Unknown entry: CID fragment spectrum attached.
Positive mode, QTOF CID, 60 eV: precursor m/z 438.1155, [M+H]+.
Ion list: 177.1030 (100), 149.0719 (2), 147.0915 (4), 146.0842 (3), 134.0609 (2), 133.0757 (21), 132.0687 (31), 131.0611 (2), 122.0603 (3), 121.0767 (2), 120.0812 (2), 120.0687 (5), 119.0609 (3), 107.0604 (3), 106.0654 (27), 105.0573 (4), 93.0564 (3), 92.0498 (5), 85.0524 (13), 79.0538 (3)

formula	C22H20ClN5OS
smiles	c1cc(CNc2ncnc3scc(-c4ccc(Cl)cc4)c23)cnc1N1CCOCC1
name	5-(4-chlorophenyl)-N-{[6-(morpholin-4-yl)pyridin-3-yl]methyl}thieno[2,3-d]pyrimidin-4-amine
